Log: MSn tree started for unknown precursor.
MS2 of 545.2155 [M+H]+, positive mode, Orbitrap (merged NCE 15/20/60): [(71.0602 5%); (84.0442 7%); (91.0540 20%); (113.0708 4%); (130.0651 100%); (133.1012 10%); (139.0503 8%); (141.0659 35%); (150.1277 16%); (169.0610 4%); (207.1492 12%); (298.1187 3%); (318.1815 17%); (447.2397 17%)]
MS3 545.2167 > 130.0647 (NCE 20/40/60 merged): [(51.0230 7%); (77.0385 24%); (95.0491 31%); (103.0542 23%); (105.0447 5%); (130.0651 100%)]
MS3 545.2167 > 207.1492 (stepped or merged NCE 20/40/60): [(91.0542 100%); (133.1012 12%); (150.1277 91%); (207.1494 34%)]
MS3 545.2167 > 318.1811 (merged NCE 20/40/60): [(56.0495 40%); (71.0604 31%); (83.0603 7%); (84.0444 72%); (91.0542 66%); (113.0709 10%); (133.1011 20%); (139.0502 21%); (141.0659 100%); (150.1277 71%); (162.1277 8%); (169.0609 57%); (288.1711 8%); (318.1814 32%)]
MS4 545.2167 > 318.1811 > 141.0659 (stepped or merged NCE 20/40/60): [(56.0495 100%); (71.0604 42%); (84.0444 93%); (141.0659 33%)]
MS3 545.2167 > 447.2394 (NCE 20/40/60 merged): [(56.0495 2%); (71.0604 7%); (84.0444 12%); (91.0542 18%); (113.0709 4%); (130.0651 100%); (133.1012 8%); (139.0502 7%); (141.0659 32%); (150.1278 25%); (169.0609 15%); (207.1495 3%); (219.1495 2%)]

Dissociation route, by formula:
C26H34N4O7P+ -(C17H26N3O7P)-> C9H8N+
C26H34N4O7P+ -(C14H15N2O6P)-> C12H19N2O+
C26H34N4O7P+ -(C9H10NO4P)-> C17H24N3O3+ -(C11H15NO)-> C6H9N2O2+
C26H34N4O7P+ -(H3O4P)-> C26H31N4O3+
{"formula": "C26H33N4O7P", "smiles": "O=C(CNC(=O)C(COP(=O)(O)O)NC(=O)CCc1c[nH]c2ccccc12)NCCCCc1ccccc1", "name": "BRCA1-IN-2"}
